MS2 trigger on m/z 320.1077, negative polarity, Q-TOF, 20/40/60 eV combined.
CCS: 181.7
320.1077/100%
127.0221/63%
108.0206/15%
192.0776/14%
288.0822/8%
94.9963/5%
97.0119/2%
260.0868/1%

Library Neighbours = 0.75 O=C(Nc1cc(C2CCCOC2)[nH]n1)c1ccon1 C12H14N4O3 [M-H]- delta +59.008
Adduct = [M-H]-
Neutral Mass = 321.1147
Formula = C15H19N3O3S
Precursor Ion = C15H18N3O3S-
Smiles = COCc1ccsc1C(=O)Nc1cnn(CC2CCCO2)c1
